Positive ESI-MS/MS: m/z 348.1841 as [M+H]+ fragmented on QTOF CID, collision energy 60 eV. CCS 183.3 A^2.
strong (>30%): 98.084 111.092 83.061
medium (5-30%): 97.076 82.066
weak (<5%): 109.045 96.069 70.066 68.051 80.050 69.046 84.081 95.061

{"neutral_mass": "347.1758", "precursor_ion": "C17H23FN5O2+", "fragments": "111.092 C6H11N2+, 98.084 C5H10N2+, 83.061 C4H7N2+", "diagnostic_ions": "109.045 = fluorobenzyl", "formula": "C17H22FN5O2", "rdbe": "9", "groups": "amide, tertiary amine, benzene ring, piperazine, aryl fluoride", "smiles": "Cc1noc(C2CN(CC(=O)NCc3ccccc3F)CCN2C)n1", "name": "N-[(2-fluorophenyl)methyl]-2-[4-methyl-3-(3-methyl-1,2,4-oxadiazol-5-yl)piperazin-1-yl]acetamide"}
